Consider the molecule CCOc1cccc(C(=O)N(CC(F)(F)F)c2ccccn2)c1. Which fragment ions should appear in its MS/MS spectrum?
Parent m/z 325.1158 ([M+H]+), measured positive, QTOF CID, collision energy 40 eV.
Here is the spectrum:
230.079|9[C11H11F3NO+] 202.048|8[C9H7F3NO+] 149.060|100[C9H9O2+] 121.065|50[C8H9O+] 121.029|14[C7H5O2+]
103.055|2[C8H7+] 93.034|7[C6H5O+] 91.054|10[C7H7+] 77.039|11
